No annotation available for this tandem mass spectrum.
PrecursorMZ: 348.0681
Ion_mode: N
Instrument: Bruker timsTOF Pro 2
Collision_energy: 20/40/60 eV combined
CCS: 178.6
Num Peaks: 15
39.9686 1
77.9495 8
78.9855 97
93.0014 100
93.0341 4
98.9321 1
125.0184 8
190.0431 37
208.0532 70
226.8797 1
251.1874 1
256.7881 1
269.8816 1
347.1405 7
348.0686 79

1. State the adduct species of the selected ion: [M+HCOO]-
2. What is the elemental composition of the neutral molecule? C13H18ClNO3S
3. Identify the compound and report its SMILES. CC(Cc1ccc(Cl)cc1)NC1CS(=O)(=O)CC1O
